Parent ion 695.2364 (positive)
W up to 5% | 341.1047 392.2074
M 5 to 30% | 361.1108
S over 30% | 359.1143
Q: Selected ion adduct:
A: [2M+Na]+
Q: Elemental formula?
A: C17H21ClN2O3
Q: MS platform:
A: Bruker timsTOF Pro 2
Q: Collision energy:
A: 20/40/60 eV combined
Q: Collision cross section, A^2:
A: 249.1
